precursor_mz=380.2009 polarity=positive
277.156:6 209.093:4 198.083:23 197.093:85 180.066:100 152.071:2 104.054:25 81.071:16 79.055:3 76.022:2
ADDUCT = [M+H]+
FORMULA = C19H29N3O3S
FRAGMENTS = 277.156 C15H21N2O3+; 209.093 C10H13N2O3+; 198.083 C9H14N2OS+; 197.093 C9H13N2O3+; 180.066 C9H10NO3+; 104.054 C4H10NS+; 81.071 C6H9+
GROUPS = amide, tertiary amine, thioether
SMILES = O=C(NCC1(N2CCSCC2)CCCC1)c1coc(C2CCOCC2)n1
INSTRUMENT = Bruker timsTOF Pro 2
COLLISION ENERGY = 40 eV
CCS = 198.4
